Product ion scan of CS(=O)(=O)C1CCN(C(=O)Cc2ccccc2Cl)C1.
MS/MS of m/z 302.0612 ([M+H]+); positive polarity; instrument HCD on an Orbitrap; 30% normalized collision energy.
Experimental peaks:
tall: 125.015 150.058
medium: 62.018 302.062
